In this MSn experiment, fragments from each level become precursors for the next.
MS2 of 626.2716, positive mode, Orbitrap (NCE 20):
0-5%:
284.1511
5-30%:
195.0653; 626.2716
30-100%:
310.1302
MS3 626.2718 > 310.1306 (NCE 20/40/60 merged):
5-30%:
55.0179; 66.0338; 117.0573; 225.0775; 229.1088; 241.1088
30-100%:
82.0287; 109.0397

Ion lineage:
C33H36N7O6+ -(C17H20N2O4)-> C16H16N5O2+
ADDUCT: [M+H]+
FORMULA: C33H35N7O6
SMILES: c1(NC(=O)c2cc(OC)c(OC)c(OC)c2)ccc(C)c(NC(=O)c2cnc(Nc3ccc(C)c(NC(=O)C=C)c3)nc2NC)c1
NAME: CHMFL-BMX-078
